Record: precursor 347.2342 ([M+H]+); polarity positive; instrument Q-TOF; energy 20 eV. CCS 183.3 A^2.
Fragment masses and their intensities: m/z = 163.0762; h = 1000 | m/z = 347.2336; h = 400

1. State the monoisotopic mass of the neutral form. 346.2256
2. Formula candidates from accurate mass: C19H35ClO3 (-1.6 ppm), C13H30N8OS (+1.7 ppm), C20H30N2O3 (+3.7 ppm); 19 CHNOPSFCl formulas within 10 ppm
3. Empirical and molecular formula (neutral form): C20H30N2O3
4. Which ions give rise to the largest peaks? 163.0762 C10H11O2+
5. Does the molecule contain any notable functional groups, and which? amide, secondary amine, benzene ring, piperidine
6. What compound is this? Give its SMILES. CC(C)C(=O)N1CCC(NCc2cccc3c2OCCCO3)C(C)C1
